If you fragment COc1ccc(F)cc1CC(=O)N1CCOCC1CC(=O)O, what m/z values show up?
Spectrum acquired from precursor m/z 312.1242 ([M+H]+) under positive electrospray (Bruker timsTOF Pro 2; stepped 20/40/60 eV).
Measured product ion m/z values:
- m=312.1245 h=13 C15H19FNO5+
- m=294.1141 h=7 C15H17FNO4+
- m=252.1036 h=8 C13H15FNO3+
- m=210.0927 h=2 C11H13FNO2+
- m=146.0815 h=82 C6H12NO3+
- m=139.0558 h=100 C8H8FO+
- m=111.0607 h=8 C7H8F+
- m=109.0451 h=89 C7H6F+
- m=86.0606 h=64 C4H8NO+
- m=83.0298 h=12 C5H4F+
Collision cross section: 167.0
